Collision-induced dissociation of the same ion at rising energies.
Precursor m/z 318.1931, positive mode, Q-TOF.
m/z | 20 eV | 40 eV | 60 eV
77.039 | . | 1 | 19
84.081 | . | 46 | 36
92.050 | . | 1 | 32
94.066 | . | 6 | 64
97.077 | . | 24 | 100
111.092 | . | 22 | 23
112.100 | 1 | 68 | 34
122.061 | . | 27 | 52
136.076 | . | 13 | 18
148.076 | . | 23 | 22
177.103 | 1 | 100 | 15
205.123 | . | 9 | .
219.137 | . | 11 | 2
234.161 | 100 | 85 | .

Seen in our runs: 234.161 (C13H20N3O+) tops the low-energy scan, 97.077 (C5H9N2+) tops the high-energy scan.
- What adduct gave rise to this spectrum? [M+H]+
- Elemental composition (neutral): C16H23N5O2
- Which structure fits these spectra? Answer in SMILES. COc1cc(CN2CCN(C(C)c3nc(C)no3)CC2)ccn1
